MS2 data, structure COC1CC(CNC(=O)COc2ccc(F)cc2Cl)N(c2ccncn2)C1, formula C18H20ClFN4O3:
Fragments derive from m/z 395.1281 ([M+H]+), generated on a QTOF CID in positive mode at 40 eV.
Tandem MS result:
96.0562	11
108.0563	11
109.0640	18
120.0561	13
133.0647	46
138.0669	23
146.0720	17
148.0876	11
149.0957	18
152.0823	23
159.0797	14
160.0875	60
178.0981	43
192.1131	54
219.1248	100
395.1291	31
